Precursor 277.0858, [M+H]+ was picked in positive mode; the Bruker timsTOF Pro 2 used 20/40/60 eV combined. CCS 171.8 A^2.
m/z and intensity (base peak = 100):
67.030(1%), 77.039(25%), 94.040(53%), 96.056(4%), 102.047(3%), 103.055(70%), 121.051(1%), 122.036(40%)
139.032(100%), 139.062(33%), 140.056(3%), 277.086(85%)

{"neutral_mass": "276.0778", "formula": "C13H13ClN4O", "smiles": "CC(NC(=O)c1nccnc1N)c1cccc(Cl)c1"}
